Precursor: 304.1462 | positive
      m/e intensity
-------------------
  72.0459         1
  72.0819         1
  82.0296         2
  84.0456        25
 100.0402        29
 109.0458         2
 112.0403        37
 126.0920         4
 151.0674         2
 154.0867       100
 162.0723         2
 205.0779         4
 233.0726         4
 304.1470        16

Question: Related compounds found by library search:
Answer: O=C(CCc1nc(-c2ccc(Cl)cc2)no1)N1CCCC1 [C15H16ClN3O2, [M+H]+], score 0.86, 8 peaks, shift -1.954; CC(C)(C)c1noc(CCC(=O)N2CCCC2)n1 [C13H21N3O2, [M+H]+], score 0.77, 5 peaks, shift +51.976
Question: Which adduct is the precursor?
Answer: [M+H]+
Question: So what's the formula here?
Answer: C16H18FN3O2
Question: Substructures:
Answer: amide, benzene ring, aryl fluoride
Question: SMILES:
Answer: C1C(C)CN1C(=O)CCc1nc(-c2ccc(F)c(C)c2)no1
Question: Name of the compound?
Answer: 3-[3-(4-fluoro-3-methylphenyl)-1,2,4-oxadiazol-5-yl]-1-(3-methylazetidin-1-yl)propan-1-one
Question: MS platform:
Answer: Bruker timsTOF Pro 2
Question: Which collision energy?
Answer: 20/40/60 eV combined
Question: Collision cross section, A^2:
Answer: 175.2
